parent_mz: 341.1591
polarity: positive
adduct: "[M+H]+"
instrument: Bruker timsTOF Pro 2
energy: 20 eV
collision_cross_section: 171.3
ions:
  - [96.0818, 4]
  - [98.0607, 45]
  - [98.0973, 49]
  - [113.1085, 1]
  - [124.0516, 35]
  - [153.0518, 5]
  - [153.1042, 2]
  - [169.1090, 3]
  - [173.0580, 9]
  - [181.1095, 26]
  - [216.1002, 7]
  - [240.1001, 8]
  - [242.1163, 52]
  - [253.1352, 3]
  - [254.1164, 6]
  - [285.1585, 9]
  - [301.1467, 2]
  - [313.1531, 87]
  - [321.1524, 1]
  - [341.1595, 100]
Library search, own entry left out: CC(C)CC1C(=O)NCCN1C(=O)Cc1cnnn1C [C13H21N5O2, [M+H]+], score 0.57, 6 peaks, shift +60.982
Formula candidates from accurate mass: C16H19F3N4O (+2.1 ppm), C10H21F5N4O3 (-4.6 ppm), C19H18F2N4 (+5.5 ppm), C15H27ClF2N2S (-9.8 ppm); 50 CHNOPSFCl formulas within 10 ppm
Best-fit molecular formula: C16H19F3N4O
Which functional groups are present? amide, benzene ring, trifluoromethyl
Structure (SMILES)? CCN(CCc1ccc(C(F)(F)F)cc1)C(=O)c1nnn(C)c1C
Compound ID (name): N-ethyl-1,5-dimethyl-N-{2-[4-(trifluoromethyl)phenyl]ethyl}-1H-1,2,3-triazole-4-carboxamide
